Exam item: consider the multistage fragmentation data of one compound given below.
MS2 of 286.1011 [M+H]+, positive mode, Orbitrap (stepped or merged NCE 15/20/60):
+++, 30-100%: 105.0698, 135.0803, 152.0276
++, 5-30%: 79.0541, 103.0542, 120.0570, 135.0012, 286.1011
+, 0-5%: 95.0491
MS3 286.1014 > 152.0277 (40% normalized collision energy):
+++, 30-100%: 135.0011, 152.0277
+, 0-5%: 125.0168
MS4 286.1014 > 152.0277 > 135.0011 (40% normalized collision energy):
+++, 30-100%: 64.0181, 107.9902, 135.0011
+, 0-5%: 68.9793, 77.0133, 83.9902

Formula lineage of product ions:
C15H16N3OS+ -(C9H10O)-> C6H6N3S+ -(H3N)-> C6H3N2S+
What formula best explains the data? C15H15N3OS
Proposed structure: COc1ccc(C(C)Nc2ncnc3sccc23)cc1
